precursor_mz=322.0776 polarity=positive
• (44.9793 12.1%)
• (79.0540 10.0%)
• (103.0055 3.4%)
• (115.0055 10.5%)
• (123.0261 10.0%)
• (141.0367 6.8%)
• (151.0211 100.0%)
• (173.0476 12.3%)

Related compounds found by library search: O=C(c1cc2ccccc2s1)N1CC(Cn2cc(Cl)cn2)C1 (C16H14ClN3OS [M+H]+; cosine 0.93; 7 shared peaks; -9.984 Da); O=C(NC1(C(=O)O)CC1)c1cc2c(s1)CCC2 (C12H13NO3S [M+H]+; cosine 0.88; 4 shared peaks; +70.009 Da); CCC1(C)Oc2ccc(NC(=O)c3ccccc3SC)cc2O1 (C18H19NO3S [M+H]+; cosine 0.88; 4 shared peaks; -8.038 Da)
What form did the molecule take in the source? [M+H]+
Formulas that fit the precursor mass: C15H16ClN3OS (+0.2 ppm), C7H18Cl2FN7S (-0.7 ppm), C11H19Cl2F2NO3 (-2.1 ppm), C10H11ClF3N7 (-4.1 ppm), C17H17Cl2NO (+5.0 ppm); 36 CHNOPSFCl formulas within 5 ppm
What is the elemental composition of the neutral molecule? C15H16ClN3OS
Product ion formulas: 151.0211 C8H7OS+, 123.0261 C7H7S+, 115.0055 C4H4ClN2+, 103.0055 C3H4ClN2+, 79.0540 C6H7+, 44.9793 CHS+
Instrument: Orbitrap ID-X
CE: NCE 60
